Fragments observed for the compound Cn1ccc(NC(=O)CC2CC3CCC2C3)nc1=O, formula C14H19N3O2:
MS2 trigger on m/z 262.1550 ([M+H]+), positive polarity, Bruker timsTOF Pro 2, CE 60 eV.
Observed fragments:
over 30%: 109.0401 [C5H5N2O+]	126.0666 [C5H8N3O+]
5 to 30%: 67.0549 [C5H7+]	79.0546 [C6H7+]	81.0706 [C6H9+]	83.0610 [C4H7N2+]	95.0860 [C7H11+]	109.1018 [C8H13+]
